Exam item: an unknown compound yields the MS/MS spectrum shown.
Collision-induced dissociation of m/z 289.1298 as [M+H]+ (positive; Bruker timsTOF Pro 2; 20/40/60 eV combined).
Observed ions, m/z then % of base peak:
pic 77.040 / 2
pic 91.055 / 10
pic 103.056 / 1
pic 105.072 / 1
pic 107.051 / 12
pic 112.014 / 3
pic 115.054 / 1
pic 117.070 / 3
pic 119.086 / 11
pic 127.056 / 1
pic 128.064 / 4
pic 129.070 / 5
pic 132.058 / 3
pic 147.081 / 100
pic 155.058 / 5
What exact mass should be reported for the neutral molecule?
288.1222
Best-matching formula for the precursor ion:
C14H17N4O3+
Major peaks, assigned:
147.081 C10H11O+, 119.086 C9H11+, 107.051 C7H7O+
Annotation, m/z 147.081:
C10H11O+
What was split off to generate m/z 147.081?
C4H6N4O2
Anything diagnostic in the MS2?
107.051 = hydroxybenzyl; 91.055 = benzyl/tropylium
Deduce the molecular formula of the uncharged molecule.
C14H16N4O3
Count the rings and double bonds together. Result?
9
Detected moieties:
amide; benzene ring
Structure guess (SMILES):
C=CCOc1ccc(CN(C)C(=O)c2nc(=O)[nH][nH]2)cc1
Name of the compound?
N-methyl-5-oxo-N-{[4-(prop-2-en-1-yloxy)phenyl]methyl}-2,5-dihydro-1H-1,2,4-triazole-3-carboxamide
